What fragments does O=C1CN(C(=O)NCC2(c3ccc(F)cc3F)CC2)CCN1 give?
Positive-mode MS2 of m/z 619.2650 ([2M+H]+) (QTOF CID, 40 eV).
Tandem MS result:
<mz>73.0750</mz><i>22</i> "C3H9N2+"
<mz>99.0550</mz><i>40</i> "C4H7N2O+"
<mz>101.0699</mz><i>15</i> "C4H9N2O+"
<mz>127.0494</mz><i>13</i> "C5H7N2O2+"
<mz>139.0325</mz><i>3</i>
<mz>144.0770</mz><i>100</i> "C5H10N3O2+"
<mz>167.0657</mz><i>66</i> "C10H9F2+"
